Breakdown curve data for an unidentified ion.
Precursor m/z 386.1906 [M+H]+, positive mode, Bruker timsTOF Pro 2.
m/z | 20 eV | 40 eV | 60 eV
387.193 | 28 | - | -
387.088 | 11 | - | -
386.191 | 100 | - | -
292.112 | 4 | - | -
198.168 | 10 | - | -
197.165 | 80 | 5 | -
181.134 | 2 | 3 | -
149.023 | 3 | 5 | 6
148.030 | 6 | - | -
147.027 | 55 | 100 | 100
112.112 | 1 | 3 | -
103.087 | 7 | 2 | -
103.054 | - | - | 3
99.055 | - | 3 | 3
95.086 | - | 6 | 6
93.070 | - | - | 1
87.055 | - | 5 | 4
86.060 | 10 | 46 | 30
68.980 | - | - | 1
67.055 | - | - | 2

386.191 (C21H28N3O2S+) dominates at low energy and 147.027 (C9H7S+) at high energy.
Determine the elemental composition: C21H27N3O2S
Common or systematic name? 1-acetyl-N-[(1-benzothiophen-3-yl)methyl]-1,4-diazaspiro[5.5]undecane-4-carboxamide
Structure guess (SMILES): CC(=O)N1CCN(C(=O)NCc2csc3ccccc23)CC12CCCCC2
